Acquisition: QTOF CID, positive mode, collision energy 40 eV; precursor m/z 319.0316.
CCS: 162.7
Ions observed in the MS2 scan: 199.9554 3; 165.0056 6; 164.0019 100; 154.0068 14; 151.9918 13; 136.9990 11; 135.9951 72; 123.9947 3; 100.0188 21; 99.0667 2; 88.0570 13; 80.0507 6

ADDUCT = [M+H]+
FORMULA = C12H12ClFN2O3S
SMILES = N#Cc1ccc(S(=O)(=O)N2CC(F)CC2CO)c(Cl)c1
